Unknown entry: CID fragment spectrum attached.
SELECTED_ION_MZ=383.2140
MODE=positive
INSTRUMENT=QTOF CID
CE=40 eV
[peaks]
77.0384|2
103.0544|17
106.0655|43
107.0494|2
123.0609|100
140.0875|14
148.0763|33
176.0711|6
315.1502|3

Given [M+H]+, one obtains M = 383.2140 - 1.0073 = 382.2067 Da.
The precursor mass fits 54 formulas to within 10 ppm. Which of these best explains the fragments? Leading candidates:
C16H27FN8S +1.0 ppm, 100%
C15H26N8O4 -2.6 ppm, 100%
C23H27FN2O2 +2.8 ppm, 100%
Both C23H27FN2O2 and C15H26N8O4 annotate the same product ions, yet the formula is C23H27FN2O2 (+2.8 ppm, RDBE 11).
Fragment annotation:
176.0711 C10H10NO2+, loss of C13H18FN
140.0875 C8H11FN+, loss of C15H17NO2
123.0609 C8H8F+, loss of C15H20N2O2
106.0655 C7H8N+, loss of C16H20FNO2
103.0544 C8H7+, loss of C15H21FN2O2
Suggested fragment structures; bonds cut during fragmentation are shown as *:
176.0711 *C(=O)Cc1ccc(NC(C)=O)cc1
140.0875 *N(*)CCc1ccc(F)cc1
123.0609 *CCc1ccc(F)cc1
106.0655 *Cc1ccc(N*)cc1
It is N-cyclopentyl-2-(4-acetamidophenyl)-N-[2-(4-fluorophenyl)ethyl]acetamide, C23H27FN2O2; SMILES string N(C(C)=O)c1ccc(CC(=O)N(CCc2ccc(F)cc2)C2CCCC2)cc1.
